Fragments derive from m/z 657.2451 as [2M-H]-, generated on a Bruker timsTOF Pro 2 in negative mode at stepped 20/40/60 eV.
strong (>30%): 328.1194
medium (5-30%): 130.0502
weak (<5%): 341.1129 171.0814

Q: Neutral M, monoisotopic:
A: 329.1263
Q: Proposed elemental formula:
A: C18H19NO5
Q: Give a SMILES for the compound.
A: O=C(O)C1CN(C(=O)CCc2ccc(-c3ccccc3)o2)CCO1
